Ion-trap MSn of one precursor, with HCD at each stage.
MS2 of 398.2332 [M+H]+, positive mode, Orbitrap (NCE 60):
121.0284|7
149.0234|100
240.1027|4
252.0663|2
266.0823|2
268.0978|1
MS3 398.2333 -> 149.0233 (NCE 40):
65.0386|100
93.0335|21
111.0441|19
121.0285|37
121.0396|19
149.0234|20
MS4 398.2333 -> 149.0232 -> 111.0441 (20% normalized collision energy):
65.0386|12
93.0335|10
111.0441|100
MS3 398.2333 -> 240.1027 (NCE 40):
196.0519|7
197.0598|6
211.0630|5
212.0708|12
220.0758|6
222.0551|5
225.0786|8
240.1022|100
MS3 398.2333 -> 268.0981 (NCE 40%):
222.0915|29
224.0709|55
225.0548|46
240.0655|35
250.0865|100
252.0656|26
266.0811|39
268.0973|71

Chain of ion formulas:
C24H32NO4+ -(C16H27NO)-> C8H5O3+
C24H32NO4+ -(C9H18O2)-> C15H14NO2+
C24H32NO4+ -(C8H18O)-> C16H14NO3+
Question: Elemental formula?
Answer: C24H31NO4
Question: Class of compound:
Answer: Benzophenones
Question: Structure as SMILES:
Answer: CCCCCCOC(=O)c1ccccc1C(=O)c1ccc(N(CC)CC)cc1O
Question: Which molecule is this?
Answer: Diethylamino hydroxybenzoyl hexyl benzoate
